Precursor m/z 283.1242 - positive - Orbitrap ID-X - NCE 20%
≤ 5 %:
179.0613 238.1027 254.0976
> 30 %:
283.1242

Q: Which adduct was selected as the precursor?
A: [M+H]+
Q: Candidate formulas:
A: C17H15FN2O (+0.3 ppm), C10H23N2O3PS (+0.8 ppm), C20H14N2 (+4.3 ppm); 12 CHNOPSFCl formulas within 5 ppm
Q: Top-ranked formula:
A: C17H15FN2O
Q: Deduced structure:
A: c1cc2c(cc1F)C(C)=NC(Cc1ccccc1)C(=O)N2
